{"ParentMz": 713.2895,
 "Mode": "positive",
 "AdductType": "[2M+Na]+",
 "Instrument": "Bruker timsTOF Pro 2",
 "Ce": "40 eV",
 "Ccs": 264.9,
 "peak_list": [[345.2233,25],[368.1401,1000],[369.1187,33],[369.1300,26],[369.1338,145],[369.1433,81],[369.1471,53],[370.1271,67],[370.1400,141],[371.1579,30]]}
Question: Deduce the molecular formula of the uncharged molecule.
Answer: C18H23N3O2S
